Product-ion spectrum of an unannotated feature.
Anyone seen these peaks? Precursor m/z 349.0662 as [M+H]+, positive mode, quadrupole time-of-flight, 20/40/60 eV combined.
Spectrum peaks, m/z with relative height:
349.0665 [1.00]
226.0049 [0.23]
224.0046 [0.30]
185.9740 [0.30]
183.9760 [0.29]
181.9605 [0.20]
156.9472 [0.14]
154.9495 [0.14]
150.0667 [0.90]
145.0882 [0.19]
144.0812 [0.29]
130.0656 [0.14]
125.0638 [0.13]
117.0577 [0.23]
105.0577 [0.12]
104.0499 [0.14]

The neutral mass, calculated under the [M+H]+ assumption, is 349.0662 - 1.0073 = 348.0589 Da.
Allowing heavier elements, C15H17BrN4O fits at +1.0 ppm (RDBE 9).
Fragment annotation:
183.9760 C7H7BrN+, loss of C8H11N3O
181.9605 C7H5BrN+, loss of C8H13N3O
150.0667 C7H8N3O+, loss of C8H10BrN
144.0812 C10H10N+, loss of C5H8BrN3O
117.0577 C8H7N+, loss of C7H11BrN3O
Fragments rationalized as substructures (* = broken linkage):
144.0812 *c1ccccc1N1CCC(*)C1
Confirmed: Cn1ccnc(NC2CCN(c3ccccc3Br)C2)c1=O (C15H17BrN4O).
